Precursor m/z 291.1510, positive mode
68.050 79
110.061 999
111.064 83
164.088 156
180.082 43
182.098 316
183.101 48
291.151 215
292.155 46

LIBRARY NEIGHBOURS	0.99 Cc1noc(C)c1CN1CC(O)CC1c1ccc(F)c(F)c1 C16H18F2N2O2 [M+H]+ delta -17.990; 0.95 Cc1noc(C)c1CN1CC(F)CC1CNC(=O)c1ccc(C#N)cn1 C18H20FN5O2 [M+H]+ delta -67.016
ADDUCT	[M+H]+
FORMULA	C16H19FN2O2
RDBE	8
SMILES	Cc1noc(C)c1CN1CC(O)CC1c1ccc(F)cc1
INSTRUMENT	Bruker timsTOF Pro 2
COLLISION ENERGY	20 eV
CCS	165.2
